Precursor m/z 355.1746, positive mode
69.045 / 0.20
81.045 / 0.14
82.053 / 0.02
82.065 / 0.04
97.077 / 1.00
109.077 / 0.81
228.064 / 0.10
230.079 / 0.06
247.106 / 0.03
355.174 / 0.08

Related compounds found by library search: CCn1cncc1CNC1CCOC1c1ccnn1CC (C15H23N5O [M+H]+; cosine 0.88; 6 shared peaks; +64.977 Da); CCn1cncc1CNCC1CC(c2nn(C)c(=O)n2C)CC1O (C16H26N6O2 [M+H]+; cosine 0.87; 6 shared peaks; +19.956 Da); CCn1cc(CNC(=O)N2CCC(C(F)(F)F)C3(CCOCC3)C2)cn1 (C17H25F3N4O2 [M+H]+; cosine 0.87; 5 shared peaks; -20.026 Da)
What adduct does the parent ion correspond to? [M+H]+
What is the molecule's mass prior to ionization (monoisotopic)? 354.1667
Which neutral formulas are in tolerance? C19H25ClF2N2 (-0.3 ppm), C17H21F3N4O (+1.6 ppm), C17H24F2N4S (-4.7 ppm), C12H28ClN6O2P (-7.5 ppm); 55 CHNOPSFCl formulas within 10 ppm
Write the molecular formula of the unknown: C17H21F3N4O
Fragment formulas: 230.079 C11H11F3NO+; 228.064 C11H9F3NO+; 97.077 C5H9N2+; 82.065 C5H8N+; 81.045 C4H5N2+; 69.045 C3H5N2+
Detected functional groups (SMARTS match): secondary amine, aniline nitrogen, benzene ring, pyrrolidine, imidazole, trifluoromethyl
What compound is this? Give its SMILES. CCn1cncc1CNC1CCN(c2cccc(OC(F)(F)F)c2)C1
So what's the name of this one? N-[(1-ethyl-1H-imidazol-5-yl)methyl]-1-[3-(trifluoromethoxy)phenyl]pyrrolidin-3-amine
Which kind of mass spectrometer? Bruker timsTOF Pro 2
CE: 40 eV
CCS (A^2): 171.0
